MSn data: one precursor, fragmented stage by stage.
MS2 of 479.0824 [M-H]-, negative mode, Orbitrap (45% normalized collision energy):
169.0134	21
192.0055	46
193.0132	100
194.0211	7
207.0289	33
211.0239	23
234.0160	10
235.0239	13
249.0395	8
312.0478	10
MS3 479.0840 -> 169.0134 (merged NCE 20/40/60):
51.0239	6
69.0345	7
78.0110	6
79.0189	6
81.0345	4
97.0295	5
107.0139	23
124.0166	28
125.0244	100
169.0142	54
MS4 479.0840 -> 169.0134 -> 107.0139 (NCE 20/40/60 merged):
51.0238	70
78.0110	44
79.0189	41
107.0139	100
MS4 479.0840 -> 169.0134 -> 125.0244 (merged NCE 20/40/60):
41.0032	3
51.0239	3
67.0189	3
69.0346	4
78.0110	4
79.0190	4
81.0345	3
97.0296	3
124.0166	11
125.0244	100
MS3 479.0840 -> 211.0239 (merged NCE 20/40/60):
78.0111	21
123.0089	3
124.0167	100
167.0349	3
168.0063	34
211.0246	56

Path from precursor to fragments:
C21H19O13- -(C14H14O8)-> C7H5O5- -(CH2O3)-> C6H3O2-
C21H19O13- -(C14H14O8)-> C7H5O5- -(CO2)-> C6H5O3-
C21H19O13- -(C12H12O7)-> C9H7O6-
{"formula": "C21H20O13", "class": "Benzenoids / Benzene and substituted derivatives", "smiles": "c1(C(=O)OCC2OC3c4c(cc(O)c(OC)c4O)C(=O)OC3C(O)C2O)cc(O)c(O)c(O)c1", "name": "11-o-Galloylbergenin"}
